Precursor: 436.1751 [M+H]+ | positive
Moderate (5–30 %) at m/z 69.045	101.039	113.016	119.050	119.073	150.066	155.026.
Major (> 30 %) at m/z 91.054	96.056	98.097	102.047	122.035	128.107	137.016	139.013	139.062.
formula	C20H26ClN5O4
fragments	137.016 C8H6Cl+, 122.035 C5H4N3O+, 98.097 C6H12N+, 96.056 C4H6N3+, 91.054 C7H7+
smiles	CC1CN(C(=O)Cn2cc(NC(=O)NC(CO)c3ccc(Cl)cc3)cn2)CC(C)O1
name	1-[1-(4-chlorophenyl)-2-hydroxyethyl]-3-{1-[2-(2,6-dimethylmorpholin-4-yl)-2-oxoethyl]-1H-pyrazol-4-yl}urea
instrument	Bruker timsTOF Pro 2
collision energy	60 eV
ccs	219.3
